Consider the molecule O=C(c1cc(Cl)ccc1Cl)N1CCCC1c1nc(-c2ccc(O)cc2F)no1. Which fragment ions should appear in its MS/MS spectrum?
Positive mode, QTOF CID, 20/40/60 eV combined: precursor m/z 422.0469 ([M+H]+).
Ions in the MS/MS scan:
[Mz:144.961 abundance:10 label:C6H3Cl2+, Mz:172.957 abundance:100, Mz:242.014 abundance:39]
Collision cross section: 193.8
